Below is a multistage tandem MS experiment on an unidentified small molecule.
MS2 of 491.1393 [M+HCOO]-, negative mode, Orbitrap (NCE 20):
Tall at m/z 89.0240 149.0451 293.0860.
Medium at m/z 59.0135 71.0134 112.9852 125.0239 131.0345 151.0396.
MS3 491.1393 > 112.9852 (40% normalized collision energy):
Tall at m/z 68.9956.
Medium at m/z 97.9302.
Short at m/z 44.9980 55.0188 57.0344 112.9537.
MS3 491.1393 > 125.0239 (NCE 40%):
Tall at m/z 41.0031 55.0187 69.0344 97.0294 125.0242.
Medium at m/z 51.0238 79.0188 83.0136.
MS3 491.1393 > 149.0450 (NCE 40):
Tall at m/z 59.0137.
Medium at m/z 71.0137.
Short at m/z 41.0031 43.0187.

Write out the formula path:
C20H27O14- -(C14H22O11)-> C6H5O3-
C20H27O14- -(C15H18O9)-> C5H9O5-
Give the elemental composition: C19H26O12
Class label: Organic oxygen compounds > Organooxygen compounds > Carbohydrates and carbohydrate conjugates
Give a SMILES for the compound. COC(=O)c1ccccc1OC1OC(COC2OCC(O)C(O)C2O)C(O)C(O)C1O
What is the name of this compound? Gaultherin
